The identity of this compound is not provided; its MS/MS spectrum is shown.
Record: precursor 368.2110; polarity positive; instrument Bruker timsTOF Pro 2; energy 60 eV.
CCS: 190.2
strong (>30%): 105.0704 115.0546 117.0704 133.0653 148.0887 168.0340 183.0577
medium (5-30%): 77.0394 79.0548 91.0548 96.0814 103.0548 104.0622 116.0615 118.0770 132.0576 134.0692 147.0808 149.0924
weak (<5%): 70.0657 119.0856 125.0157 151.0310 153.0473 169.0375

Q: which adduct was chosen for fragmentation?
[M+H]+
What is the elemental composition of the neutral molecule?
C19H30ClN3O2
In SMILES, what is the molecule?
COc1c(C)cc(C(C)NC2CCN(CC(=O)N(C)C)CC2)cc1Cl
